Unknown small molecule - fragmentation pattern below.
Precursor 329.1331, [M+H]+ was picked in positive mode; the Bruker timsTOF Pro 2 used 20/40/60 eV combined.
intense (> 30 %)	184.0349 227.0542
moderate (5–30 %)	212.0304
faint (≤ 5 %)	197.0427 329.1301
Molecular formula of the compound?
C18H20N2O2S
Give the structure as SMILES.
CC(=O)NCCNC(=O)c1ccc(C)cc1Sc1ccccc1
Compound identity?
N-(2-{[4-methyl-2-(phenylsulfanyl)phenyl]formamido}ethyl)acetamide
